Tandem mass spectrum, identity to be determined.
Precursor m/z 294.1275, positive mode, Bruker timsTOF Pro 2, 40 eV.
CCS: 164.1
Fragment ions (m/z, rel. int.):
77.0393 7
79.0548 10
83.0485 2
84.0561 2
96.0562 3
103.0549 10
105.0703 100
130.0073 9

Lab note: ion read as [M+H]+, so M = 294.1275 - 1.0073 = 293.1202 Da.
A 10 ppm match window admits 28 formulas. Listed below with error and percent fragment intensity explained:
C12H13F2N7 +0.6 ppm, 100%
C14H19N3O2S +1.5 ppm, 100%
C19H16FNO -4.7 ppm, 100%
C11H17F2N3O4 +5.2 ppm, 100%
Fragments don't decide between C14H19N3O2S and C12H13F2N7 here. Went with C14H19N3O2S (+1.5 ppm, RDBE 7).
Annotated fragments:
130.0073 C3H4N3OS+, loss of C11H16O
105.0703 C8H9+, loss of C6H11N3O2S
103.0549 C8H7+, loss of C6H13N3O2S
79.0548 C6H7+, loss of C8H13N3O2S
77.0393 C6H5+, loss of C8H15N3O2S; phenyl
Our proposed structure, CC(C)n1nccc1NS(=O)(=O)CCc1ccccc1, matches the formula C14H19N3O2S.
